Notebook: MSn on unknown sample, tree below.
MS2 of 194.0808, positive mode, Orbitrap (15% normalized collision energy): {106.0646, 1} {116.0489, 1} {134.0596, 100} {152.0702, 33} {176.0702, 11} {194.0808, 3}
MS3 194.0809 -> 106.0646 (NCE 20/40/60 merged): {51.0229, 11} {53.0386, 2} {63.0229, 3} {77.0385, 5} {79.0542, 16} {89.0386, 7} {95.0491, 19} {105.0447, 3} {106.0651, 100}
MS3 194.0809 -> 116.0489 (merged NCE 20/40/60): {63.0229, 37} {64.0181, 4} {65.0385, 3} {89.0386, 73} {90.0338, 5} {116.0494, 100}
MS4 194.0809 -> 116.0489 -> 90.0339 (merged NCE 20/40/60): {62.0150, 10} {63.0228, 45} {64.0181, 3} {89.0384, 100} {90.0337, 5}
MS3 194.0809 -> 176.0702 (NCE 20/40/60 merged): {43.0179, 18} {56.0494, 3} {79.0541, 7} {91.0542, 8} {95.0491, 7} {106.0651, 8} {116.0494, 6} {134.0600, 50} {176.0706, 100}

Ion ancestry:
C10H12NO3+ -(C3H4O3)-> C7H8N+
C10H12NO3+ -(C2H6O3)-> C8H6N+ -(C2H2)-> C6H4N+
C10H12NO3+ -(H2O)-> C10H10NO2+
Q: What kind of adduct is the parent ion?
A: [M+H]+
Q: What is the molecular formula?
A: C10H11NO3
Q: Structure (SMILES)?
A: O=C(O)c1ccccc1N(C)C(C)=O
